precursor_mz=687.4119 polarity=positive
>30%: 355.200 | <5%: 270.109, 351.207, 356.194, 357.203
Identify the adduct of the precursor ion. [2M+Na]+
Mass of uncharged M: 332.2100
So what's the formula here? C19H28N2O3
Label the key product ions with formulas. 355.200 C19H28N2NaO3+
MS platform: Bruker timsTOF Pro 2
Collision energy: 40 eV
Collision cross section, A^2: 258.0
